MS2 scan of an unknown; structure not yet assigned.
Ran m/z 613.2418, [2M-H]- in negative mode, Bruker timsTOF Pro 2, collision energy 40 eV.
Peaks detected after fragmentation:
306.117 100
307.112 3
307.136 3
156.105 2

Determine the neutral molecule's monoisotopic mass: 307.1242
Identify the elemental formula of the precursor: C32H41N2O6S2-
What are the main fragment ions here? 306.117 C16H20NO3S-
Elemental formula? C16H21NO3S
Compound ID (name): rac-3-{1-[(1R,2R)-2-(thiophen-3-yl)cyclopropanecarbonyl]piperidin-4-yl}propanoic acid
SMILES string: O=C(O)CCC1CCN(C(=O)C2CC2c2ccsc2)CC1
